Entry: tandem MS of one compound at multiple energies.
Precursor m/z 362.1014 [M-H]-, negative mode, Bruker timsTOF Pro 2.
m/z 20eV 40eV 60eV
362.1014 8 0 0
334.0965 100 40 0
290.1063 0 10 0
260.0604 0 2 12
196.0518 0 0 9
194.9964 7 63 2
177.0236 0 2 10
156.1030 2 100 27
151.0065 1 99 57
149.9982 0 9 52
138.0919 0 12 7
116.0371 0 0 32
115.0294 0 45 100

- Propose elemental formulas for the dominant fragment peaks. 156.1030 C8H14NO2-; 138.0919 C8H12NO-
- Anyone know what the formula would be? C16H18ClN5O3
- Inferred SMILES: O=C(O)CCC1CCCCN1C(=O)c1ccc(-n2cnnn2)cc1Cl
